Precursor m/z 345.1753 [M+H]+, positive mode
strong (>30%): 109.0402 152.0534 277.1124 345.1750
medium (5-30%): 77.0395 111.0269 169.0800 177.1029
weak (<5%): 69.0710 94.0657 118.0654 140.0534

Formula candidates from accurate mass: C15H25FN4O2S (-0.6 ppm), C18H24N4OS (+2.7 ppm), C10H20N10O4 (+3.3 ppm), C13H29ClN2O6 (-9.9 ppm); 50 CHNOPSFCl formulas within 10 ppm
Provide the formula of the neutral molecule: C18H24N4OS
Determine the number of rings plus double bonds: 9
Q: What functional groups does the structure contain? amide; pyrrolidine; pyrazole; thiazole
Molecular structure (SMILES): Cc1nc(C2CCCN2C(=O)c2cc(C)n(C(C)C3CC3)n2)cs1
Instrument: Bruker timsTOF Pro 2
Collision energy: 20/40/60 eV combined
CCS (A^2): 185.5
